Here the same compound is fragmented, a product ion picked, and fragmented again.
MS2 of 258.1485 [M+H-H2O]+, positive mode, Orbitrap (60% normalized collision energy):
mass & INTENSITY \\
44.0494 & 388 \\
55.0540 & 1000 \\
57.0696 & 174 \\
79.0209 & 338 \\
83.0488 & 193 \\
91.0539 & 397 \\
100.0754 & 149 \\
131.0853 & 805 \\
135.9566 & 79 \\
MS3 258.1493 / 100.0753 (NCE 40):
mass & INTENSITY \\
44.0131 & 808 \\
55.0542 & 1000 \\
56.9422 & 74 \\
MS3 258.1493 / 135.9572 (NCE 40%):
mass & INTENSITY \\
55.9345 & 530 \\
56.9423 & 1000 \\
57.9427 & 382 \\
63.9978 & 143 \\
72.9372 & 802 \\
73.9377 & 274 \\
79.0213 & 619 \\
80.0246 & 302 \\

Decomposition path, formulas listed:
C16H20NO2+, minus C11H10O gives C5H10NO+
FORMULA	C16H21NO3
SMILES	CC(NC(=O)C1CCc2ccccc2C1)C(C)C(=O)O
